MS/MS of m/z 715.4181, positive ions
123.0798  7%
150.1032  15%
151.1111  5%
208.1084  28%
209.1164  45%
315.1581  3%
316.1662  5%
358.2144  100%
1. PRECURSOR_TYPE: [2M+H]+
2. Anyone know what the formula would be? C20H27N3O3
3. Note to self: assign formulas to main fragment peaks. 358.2144 C20H28N3O3+; 208.1084 C10H14N3O2+; 151.1111 C10H15O+; 150.1032 C8H12N3+; 123.0798 C8H11O+
4. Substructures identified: ester; methoxy; benzene ring
5. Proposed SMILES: COC(=O)C1CCc2nnc(COc3cc(C)ccc3C(C)C)n2CC1
6. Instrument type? Bruker timsTOF Pro 2
7. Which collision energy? 60 eV
8. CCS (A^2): 279.1
